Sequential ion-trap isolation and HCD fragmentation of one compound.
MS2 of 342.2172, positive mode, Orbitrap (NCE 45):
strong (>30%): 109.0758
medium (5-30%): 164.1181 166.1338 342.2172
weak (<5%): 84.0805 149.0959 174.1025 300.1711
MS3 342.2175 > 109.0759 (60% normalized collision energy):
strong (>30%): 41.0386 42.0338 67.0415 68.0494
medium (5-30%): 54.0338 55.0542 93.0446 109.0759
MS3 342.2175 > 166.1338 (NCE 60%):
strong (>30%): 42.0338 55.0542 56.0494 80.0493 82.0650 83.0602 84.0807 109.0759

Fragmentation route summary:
C20H28N3O2+ -(C14H19NO2)-> C6H9N2+
C20H28N3O2+ -(C11H12O2)-> C9H16N3+
ADDUCT	[M+H]+
FORMULA	C20H27N3O2
SMILES	CC(C)c1ccc(OCC(=O)N2CCC(c3cncn3C)CC2)cc1
